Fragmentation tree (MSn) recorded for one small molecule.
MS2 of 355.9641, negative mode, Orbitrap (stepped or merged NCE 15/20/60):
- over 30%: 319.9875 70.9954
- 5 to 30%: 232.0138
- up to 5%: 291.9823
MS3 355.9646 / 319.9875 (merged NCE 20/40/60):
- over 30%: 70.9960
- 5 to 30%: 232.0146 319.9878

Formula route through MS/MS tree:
C11H7Cl2F3N3OS-, minus ClH gives C11H6ClF3N3OS-
Adduct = [M+Cl]-
Formula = C11H7ClF3N3OS
Smiles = Cc1nnsc1C(=O)Nc1cc(C(F)(F)F)ccc1Cl
